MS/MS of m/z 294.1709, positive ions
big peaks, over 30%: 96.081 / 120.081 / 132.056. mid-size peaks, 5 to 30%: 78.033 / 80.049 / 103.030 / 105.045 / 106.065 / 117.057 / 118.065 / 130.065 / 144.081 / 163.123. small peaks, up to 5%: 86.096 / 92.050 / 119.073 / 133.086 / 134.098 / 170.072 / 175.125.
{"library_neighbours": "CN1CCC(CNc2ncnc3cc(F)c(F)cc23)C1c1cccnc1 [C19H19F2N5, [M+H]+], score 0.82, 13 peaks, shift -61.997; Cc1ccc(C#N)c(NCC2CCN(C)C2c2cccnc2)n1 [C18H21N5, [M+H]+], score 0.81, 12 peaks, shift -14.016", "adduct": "[M+H]+", "neutral_mass": "293.1640", "candidate_formulas": "C17H19N5 (-1.4 ppm), C14H28FNS2 (-3.7 ppm), C16H24ClN3 (-7.7 ppm); 15 CHNOPSFCl formulas within 10 ppm", "formula": "C17H19N5", "precursor_ion": "C17H20N5+", "smiles": "CN1CCC(CNc2ncccc2C#N)C1c1cccnc1", "instrument": "Bruker timsTOF Pro 2", "collision_energy": "40 eV", "ccs": "171.0"}
